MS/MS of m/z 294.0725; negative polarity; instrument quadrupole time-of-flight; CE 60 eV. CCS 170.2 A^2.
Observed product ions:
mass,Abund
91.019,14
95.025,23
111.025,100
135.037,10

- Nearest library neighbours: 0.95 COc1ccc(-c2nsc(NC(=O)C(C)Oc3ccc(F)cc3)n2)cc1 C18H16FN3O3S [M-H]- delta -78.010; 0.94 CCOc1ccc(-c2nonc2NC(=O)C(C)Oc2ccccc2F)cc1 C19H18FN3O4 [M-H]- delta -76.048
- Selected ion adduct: [M-H]-
- Candidate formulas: C8H9F4N7O (-2.4 ppm), C13H14FN3O2S (+2.4 ppm), C12H19ClFNO2S (-3.8 ppm), C8H14F5N3OS (+6.8 ppm), C14H15FNO3P (+8.2 ppm); 41 CHNOPSFCl formulas within 10 ppm
- State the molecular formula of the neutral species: C13H14FN3O2S
- What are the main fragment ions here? 111.025 C6H4FO-, 91.019 C6H3O-
- Key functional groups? amide; benzene ring; aryl fluoride
- Structure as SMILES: CCc1nnc(NC(=O)C(C)Oc2ccc(F)cc2)s1
